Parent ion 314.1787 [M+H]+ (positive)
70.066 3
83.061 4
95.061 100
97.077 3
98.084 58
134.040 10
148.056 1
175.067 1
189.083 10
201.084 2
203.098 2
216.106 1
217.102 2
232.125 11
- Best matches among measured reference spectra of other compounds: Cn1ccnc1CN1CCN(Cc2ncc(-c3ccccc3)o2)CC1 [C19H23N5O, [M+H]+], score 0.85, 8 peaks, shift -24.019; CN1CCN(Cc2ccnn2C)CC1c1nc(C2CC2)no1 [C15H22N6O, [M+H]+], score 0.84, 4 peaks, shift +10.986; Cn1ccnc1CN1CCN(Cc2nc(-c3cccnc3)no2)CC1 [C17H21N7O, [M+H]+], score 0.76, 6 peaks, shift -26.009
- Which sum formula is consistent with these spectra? C17H20FN5
- Molecular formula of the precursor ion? C17H21FN5+
- Count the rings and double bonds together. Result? 10
- Propose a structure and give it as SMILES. Cn1ccnc1CN1CCN(Cc2ccc(F)cc2C#N)CC1
- MS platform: Bruker timsTOF Pro 2
- CE: 40 eV
- CCS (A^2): 170.8
